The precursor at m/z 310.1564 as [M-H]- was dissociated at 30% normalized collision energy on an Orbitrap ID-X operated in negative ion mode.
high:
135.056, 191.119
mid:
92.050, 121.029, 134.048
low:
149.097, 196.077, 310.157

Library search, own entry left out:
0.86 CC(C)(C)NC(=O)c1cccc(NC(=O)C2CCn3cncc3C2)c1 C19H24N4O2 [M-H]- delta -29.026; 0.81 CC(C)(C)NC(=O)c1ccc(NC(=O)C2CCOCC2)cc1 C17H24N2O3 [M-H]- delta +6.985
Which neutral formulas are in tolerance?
C10H23ClFN7O (0.0 ppm), C18H21N3O2 (+1.0 ppm), C13H24F3N3S (-2.0 ppm), C8H19F2N9O2 (+2.2 ppm), C8H22FN9OS (-4.9 ppm); 14 CHNOPSFCl formulas within 5 ppm
Molecular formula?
C18H21N3O2
Formula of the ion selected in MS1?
C18H20N3O2-
Annotate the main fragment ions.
191.119 C11H15N2O-; 135.056 C7H7N2O-; 134.048 C7H6N2O-; 92.050 C6H6N-
Identify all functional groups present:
amide, urea, benzene ring
SMILES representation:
C(C)(C)(C)N(NC(=O)Nc1ccccc1)C(=O)c1ccccc1
